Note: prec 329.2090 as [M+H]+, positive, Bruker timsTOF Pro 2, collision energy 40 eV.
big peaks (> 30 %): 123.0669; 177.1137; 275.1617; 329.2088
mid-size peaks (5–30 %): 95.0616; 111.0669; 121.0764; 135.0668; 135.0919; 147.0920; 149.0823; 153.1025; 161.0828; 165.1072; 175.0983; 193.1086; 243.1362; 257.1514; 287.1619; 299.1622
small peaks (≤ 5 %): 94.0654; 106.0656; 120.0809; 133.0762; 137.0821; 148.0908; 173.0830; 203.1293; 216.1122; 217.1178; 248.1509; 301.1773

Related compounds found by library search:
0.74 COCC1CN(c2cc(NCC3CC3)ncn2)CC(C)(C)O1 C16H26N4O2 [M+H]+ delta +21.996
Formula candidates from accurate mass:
C17H24N6O (+1.7 ppm), C19H30F2S (-5.8 ppm), C21H28O3 (-6.5 ppm), C16H31F3OS (-9.3 ppm); 26 CHNOPSFCl formulas within 10 ppm
Formula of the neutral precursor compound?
C17H24N6O
Calculate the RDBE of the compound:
9
Report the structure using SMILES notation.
Cn1cc(C2CN(c3cc(NCC4CC4)ncn3)CC2CO)cn1
